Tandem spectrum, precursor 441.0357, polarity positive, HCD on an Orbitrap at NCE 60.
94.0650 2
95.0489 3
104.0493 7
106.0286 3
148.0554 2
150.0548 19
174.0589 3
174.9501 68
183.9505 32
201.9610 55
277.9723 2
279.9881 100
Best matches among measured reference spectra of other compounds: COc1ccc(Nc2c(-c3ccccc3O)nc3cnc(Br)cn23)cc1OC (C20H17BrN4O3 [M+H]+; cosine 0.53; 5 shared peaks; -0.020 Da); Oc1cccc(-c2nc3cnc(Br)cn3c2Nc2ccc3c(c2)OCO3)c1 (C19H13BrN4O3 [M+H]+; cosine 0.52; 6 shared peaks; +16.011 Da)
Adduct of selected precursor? [M+H]+
Which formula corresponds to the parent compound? C20H14BrFN4O2
Canonical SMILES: Fc1ccc(-c2nc3cnc(Br)cn3c2Nc2ccc3c(c2)OCCO3)cc1
